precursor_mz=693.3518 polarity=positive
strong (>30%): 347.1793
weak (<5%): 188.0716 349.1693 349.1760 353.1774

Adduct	[2M+H]+
Formula	C19H26N2O2S
Precursor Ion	C38H53N4O4S2+
Groups	amide; lactam; thioether; benzene ring
Smiles	CCSC1CCC(N(C)C(=O)c2ccc(N3CCCC3=O)cc2)C1
Instrument	Bruker timsTOF Pro 2
Collision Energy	20 eV
Ccs	276.2
